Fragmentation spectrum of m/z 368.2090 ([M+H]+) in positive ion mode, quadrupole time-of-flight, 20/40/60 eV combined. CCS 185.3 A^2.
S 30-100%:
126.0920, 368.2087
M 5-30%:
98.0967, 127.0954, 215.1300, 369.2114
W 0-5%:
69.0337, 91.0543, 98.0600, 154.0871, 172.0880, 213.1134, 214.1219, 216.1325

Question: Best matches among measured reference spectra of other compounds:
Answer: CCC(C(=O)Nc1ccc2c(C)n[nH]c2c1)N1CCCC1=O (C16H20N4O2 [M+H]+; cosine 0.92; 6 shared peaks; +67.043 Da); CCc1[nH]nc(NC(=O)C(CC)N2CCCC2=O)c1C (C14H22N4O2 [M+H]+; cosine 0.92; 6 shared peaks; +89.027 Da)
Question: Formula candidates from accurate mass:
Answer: C20H25N5O2 (+2.4 ppm), C12H26F5N5O2 (+2.9 ppm), C15H25F4N5O (+6.0 ppm), C17H35ClNO3P (-7.0 ppm), C18H35Cl2NO2 (-7.5 ppm); 35 CHNOPSFCl formulas within 10 ppm
Question: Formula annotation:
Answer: C20H25N5O2
Question: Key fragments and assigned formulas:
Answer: 215.1300 C12H15N4+, 154.0871 C8H12NO2+, 126.0920 C7H12NO+, 98.0967 C6H12N+, 69.0337 C4H5O+
Question: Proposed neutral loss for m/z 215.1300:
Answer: C8H11NO2
Question: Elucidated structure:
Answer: CCC(C(=O)N1CCn2c(Cc3ccccc3)nnc2C1)N1CCCC1=O
Question: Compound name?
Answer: 1-(1-{3-benzyl-5H,6H,7H,8H-[1,2,4]triazolo[4,3-a]pyrazin-7-yl}-1-oxobutan-2-yl)pyrrolidin-2-one
